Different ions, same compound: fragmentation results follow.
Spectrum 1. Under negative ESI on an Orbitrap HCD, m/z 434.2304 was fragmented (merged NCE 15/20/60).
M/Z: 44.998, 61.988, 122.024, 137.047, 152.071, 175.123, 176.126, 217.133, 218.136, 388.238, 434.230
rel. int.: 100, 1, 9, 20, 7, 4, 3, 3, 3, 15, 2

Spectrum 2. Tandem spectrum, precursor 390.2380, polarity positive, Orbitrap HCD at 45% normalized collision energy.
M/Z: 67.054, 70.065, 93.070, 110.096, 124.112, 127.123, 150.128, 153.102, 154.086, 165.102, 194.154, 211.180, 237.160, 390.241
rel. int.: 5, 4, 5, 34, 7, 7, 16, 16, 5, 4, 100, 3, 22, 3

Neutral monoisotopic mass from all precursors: 389.2322 from 434.2304 as [M+HCOO]-, 389.2307 from 390.2380 as [M+H]+.
FORMULA	C21H31N3O4
FRAGMENTS	from the [M+H]+ precursor, 237.160 C13H21N2O2+, 194.154 C12H20NO+, 153.102 C8H13N2O+, 150.128 C10H16N+, 110.096 C7H12N+
SMILES	COc1cccc(NC(=O)NC2CC3CCC(C2)N3C2CCOCC2)c1OC
NAME	1-(2,3-Dimethoxyphenyl)-3-[8-(oxan-4-yl)-8-azabicyclo[3.2.1]octan-3-yl]urea
